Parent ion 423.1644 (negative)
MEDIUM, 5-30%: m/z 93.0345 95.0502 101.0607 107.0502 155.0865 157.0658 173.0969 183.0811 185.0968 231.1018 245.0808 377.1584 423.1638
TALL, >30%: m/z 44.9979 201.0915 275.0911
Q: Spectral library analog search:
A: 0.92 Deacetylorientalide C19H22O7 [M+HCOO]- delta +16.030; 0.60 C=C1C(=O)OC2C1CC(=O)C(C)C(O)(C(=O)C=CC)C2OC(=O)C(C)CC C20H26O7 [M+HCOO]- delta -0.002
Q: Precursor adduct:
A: [M+HCOO]-
Q: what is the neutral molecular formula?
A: C20H26O7
Q: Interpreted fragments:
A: 275.0911 C15H15O5-; 201.0915 C13H13O2-; 44.9979 CHO2-
Q: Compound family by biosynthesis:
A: Terpenoids > Sesquiterpenoids
Q: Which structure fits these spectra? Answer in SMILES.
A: C=C1C(=O)OC2C=C(CO)CCC=C(C=O)C(O)C(OC(=O)C(C)CC)C12
Q: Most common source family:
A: Asteraceae
Q: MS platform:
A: Orbitrap ID-X, MSn scans merged into one pseudo-MS2
Q: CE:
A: NCE 15/20/40/60 merged
